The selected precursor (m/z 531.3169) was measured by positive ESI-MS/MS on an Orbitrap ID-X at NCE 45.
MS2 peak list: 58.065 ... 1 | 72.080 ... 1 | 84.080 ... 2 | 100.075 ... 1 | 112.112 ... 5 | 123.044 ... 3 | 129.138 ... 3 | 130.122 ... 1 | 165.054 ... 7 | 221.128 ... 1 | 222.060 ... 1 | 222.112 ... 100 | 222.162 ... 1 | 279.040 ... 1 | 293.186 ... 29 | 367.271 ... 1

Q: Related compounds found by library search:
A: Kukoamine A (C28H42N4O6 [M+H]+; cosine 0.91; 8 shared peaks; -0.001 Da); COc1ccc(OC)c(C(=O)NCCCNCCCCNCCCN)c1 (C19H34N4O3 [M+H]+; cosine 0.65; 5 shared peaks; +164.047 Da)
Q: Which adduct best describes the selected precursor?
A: [M+H]+
Q: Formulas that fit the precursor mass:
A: C25H46ClF3N2O4 (-0.4 ppm), C21H39FN10O5 (+1.4 ppm), C28H42N4O6 (-1.5 ppm), C34H40F2N2O (-2.4 ppm); 87 CHNOPSFCl formulas within 5 ppm
Q: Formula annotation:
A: C28H42N4O6
Q: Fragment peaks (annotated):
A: 293.186 C16H25N2O3+, 222.112 C12H16NO3+, 165.054 C9H9O3+, 129.138 C7H17N2+, 112.112 C7H14N+
Q: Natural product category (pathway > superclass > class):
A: Alkaloids > Ornithine alkaloids
Q: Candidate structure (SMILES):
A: NCCCN(CCCCNCCCNC(=O)CCc1ccc(O)c(O)c1)C(=O)CCc1ccc(O)c(O)c1
Q: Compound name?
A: Kukoamine B
Q: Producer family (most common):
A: Solanaceae
